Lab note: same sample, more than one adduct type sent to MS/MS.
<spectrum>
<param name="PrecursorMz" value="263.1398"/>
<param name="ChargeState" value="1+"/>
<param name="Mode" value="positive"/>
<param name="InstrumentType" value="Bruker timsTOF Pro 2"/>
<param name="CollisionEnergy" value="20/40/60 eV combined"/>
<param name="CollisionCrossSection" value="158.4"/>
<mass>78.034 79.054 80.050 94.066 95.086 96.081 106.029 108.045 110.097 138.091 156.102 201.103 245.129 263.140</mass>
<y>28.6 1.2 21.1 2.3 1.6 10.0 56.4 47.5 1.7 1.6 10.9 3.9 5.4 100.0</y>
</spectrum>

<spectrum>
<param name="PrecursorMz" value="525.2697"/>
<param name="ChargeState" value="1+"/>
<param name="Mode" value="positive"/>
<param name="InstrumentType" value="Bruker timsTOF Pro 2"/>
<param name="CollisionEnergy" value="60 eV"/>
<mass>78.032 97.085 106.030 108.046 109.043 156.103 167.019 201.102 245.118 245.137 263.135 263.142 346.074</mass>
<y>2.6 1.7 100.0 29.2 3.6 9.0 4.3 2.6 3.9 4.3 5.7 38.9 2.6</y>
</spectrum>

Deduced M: 262.1325 from 263.1398 as [M+H]+; 262.1312 from 525.2697 as [2M+H]+.
{"formula": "C14H18N2O3", "fragments": "from the [M+H]+ precursor, 156.102 C8H14NO2+; 108.045 C6H6NO+; 106.029 C6H4NO+; 80.050 C5H6N+; 78.034 C5H4N+", "smiles": "O=C(O)CCC1CCCN(C(=O)c2cccnc2)C1"}
